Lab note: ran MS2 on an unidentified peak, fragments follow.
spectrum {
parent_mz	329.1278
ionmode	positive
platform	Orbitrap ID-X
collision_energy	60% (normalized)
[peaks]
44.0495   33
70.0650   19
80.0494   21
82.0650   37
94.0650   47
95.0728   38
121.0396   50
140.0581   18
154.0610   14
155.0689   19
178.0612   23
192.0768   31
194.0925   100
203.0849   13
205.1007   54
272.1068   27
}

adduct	[M+H]+
formula	C13H20N4O4S
groups	sulfonamide, pyrrolidine, pyrimidine
smiles	CCS(=O)(=O)N1CC2CN(c3cc(=O)n(C)c(=O)[nH]3)CC2C1
